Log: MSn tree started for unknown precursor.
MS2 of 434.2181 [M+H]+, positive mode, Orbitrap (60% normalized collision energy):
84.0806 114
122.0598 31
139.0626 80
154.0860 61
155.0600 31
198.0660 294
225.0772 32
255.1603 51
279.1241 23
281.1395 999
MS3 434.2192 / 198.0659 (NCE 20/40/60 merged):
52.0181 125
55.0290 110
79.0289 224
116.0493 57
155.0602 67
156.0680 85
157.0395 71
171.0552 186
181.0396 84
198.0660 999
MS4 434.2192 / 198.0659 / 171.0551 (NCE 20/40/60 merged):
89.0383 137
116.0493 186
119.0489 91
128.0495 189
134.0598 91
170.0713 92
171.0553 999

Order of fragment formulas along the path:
C24H28N5O3+, minus C13H20N2O2 gives C11H8N3O+, minus CHN gives C10H7N2O+
FORMULA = C24H27N5O3
SMILES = COc1ccc(NC(=O)Nc2cccc(-c3ccc(N4CCCCC4)nn3)c2)c(OC)c1
NAME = 3-(2,4-DIMETHOXYPHENYL)-1-{3-[6-(PIPERIDIN-1-YL)PYRIDAZIN-3-YL]PHENYL}UREA
